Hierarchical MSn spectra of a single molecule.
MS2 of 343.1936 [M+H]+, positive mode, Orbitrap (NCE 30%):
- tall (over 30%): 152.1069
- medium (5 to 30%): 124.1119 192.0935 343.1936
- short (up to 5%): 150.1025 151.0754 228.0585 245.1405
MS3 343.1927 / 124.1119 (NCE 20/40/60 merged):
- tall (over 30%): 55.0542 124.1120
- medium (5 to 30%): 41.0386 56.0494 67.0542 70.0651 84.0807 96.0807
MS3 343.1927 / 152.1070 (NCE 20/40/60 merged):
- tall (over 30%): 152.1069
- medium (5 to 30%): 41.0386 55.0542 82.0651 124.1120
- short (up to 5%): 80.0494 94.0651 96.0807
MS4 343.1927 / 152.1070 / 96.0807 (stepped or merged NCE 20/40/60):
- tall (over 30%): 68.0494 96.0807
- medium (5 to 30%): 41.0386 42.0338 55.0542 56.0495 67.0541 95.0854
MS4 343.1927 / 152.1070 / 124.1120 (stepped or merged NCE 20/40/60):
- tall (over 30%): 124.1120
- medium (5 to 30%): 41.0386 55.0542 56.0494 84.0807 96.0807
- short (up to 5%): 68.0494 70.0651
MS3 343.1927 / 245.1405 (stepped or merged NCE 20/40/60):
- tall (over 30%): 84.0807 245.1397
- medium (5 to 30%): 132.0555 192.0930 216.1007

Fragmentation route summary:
C19H24FN4O+, minus C11H10FN3O gives C8H14N+
C19H24FN4O+, minus C10H10FN3 gives C9H14NO+, minus C3H4O gives C6H10N+
C19H24FN4O+, minus C10H10FN3 gives C9H14NO+, minus CO gives C8H14N+
C19H24FN4O+, minus C6H7F gives C13H17N4O+
- Which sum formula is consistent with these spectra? C19H23FN4O
- What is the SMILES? Cc1cc(NC(=O)C2CCN(C3CC3)CC2)n(-c2ccccc2F)n1
